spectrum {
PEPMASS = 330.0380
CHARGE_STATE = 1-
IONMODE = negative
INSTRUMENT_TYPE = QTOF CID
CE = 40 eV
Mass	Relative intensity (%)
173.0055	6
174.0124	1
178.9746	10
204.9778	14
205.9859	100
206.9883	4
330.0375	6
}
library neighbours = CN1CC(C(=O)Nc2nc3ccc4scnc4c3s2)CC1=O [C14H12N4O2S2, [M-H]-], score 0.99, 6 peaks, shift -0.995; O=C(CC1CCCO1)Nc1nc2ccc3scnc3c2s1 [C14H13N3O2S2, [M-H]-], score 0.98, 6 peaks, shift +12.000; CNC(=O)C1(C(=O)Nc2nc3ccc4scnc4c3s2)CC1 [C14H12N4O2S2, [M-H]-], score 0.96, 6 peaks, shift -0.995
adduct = [M-H]-
neutral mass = 331.0449
formula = C15H13N3O2S2
fragments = 205.9859 C8H4N3S2-
smiles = C=CC1OCCC1C(=O)Nc1nc2ccc3scnc3c2s1
